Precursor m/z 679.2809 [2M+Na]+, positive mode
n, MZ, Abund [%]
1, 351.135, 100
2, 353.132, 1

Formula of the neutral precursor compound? C15H24N2O4S. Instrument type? Bruker timsTOF Pro 2. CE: 40 eV. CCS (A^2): 247.4.
